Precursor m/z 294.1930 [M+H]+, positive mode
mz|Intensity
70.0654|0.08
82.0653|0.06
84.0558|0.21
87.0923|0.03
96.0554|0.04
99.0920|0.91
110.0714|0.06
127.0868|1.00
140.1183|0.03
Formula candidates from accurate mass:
C14H23N5O2 (+1.9 ppm), C12H28N3O3P (-3.8 ppm), C13H28ClN3O2 (-4.4 ppm), C9H24ClN9 (+4.8 ppm); 8 CHNOPSFCl formulas within 10 ppm
Formula:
C14H23N5O2
Precursor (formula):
C14H24N5O2+
Functional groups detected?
amide, lactam, tertiary amine, piperazine, pyrazole
Elucidated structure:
CCC(C)n1nccc1NC(=O)C(C)N1CCNC(=O)C1
MS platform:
Bruker timsTOF Pro 2
Collision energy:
40 eV
CCS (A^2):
165.7
